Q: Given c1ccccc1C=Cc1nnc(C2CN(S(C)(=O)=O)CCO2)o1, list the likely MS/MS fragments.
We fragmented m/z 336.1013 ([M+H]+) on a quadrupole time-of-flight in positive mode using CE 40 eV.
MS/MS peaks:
72.044:999 84.044:913 114.055:143 128.050:505 131.050:470 150.022:986 164.038:180 173.072:357 199.087:216 226.098:962 238.098:332 256.108:766
Ion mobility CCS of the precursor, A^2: 177.6
